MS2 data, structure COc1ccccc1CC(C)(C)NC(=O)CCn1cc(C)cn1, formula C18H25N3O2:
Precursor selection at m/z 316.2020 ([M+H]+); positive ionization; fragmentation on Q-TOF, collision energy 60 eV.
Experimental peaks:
mass: 77.0396; 83.0616; 91.0554; 93.0709; 105.0705; 121.0655; 135.0818
rel. int.: 42; 333; 999; 58; 46; 305; 34
